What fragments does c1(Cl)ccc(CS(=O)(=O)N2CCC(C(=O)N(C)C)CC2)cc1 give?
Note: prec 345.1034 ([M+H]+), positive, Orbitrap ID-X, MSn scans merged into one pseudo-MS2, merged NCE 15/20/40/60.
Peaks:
<peaks>
52.0307; 11 C4H4+
78.0338; 11 C5H4N+
79.0416; 27 C5H5N+
82.0650; 5 C5H8N+
89.0385; 10 C7H5+
96.0444; 13 C5H6NO+
98.9996; 5
112.0215; 100 C5H6NS+
125.0151; 72 C7H6Cl+
185.0745; 41 C8H13N2OS+
203.0851; 16 C8H15N2O2S+
281.1416; 22
</peaks>
